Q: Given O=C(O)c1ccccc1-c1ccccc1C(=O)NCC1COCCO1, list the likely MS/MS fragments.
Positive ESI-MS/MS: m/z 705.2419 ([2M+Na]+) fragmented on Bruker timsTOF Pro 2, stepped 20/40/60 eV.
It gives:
(140.0601,0.11)
(180.0758,0.07)
(324.1224,0.10)
(364.1162,1.00)
